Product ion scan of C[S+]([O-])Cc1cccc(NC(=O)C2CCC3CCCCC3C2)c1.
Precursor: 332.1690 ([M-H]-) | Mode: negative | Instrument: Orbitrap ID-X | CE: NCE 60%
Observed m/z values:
132.045:100 269.178:72 105.058:23 91.042:8 118.029:4 41.998:3 120.045:2
